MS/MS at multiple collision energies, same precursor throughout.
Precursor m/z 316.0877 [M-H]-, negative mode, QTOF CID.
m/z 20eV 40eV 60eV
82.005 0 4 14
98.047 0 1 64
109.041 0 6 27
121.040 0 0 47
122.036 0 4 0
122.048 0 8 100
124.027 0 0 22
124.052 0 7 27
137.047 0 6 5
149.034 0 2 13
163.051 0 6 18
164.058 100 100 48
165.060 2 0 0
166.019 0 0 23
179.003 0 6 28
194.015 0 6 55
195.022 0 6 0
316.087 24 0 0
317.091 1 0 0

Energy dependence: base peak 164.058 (C6H6N5O-) at low CE -> 122.048 (C4H4N5-) at high CE.
{"fragments": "194.015 C6H4N5OS-, 179.003 C6H3N4OS-, 166.019 C5H4N5S-, 164.058 C6H6N5O-, 122.048 C4H4N5-", "formula": "C14H15N5O2S", "smiles": "COc1cccc(CSCc2cc(=O)n3nc(N)[nH]c3n2)c1"}
